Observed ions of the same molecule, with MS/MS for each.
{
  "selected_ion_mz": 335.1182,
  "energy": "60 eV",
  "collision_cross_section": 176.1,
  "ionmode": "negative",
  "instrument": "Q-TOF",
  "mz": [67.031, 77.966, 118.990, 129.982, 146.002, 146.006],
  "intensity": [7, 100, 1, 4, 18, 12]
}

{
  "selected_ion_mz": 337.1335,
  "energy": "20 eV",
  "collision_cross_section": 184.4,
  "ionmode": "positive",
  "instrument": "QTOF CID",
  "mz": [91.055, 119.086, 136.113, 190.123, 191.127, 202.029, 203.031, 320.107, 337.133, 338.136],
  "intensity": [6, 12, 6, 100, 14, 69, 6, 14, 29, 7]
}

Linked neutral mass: 336.1255 from 335.1182 as [M-H]-, 336.1262 from 337.1335 as [M+H]+
- Anyone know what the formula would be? C15H20N4O3S
- Annotate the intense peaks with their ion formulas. from the [M+H]+ precursor, 320.107 C15H18N3O3S+; 190.123 C12H16NO+; 136.113 C9H14N+; 119.086 C9H11+; 91.055 C7H7+
- Elucidated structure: CC(CNC(=O)CCn1cc(S(N)(=O)=O)cn1)c1ccccc1
